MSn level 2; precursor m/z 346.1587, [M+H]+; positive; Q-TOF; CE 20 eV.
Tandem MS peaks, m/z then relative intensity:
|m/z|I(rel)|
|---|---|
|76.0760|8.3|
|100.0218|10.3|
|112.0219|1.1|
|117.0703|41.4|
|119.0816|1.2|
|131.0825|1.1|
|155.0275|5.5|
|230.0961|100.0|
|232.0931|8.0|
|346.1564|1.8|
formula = C18H23N3O2S
smiles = C1Cc2ccccc2C1N(CCCO)C(=O)NCc1cnc(C)s1
